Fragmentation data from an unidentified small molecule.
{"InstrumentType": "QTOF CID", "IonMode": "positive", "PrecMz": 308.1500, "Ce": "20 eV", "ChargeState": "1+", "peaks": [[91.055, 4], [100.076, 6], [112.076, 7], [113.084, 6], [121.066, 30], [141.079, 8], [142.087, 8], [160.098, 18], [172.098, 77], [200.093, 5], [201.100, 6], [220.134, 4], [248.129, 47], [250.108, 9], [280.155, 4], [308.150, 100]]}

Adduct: [M+H]+
Formula: C16H21NO5
Name: methyl (2R,6R)-6-methyl-4-[2-(2-methylphenoxy)acetyl]morpholine-2-carboxylate
Smiles: C1C(C)OC(C(=O)OC)CN1C(=O)COc1ccccc1C
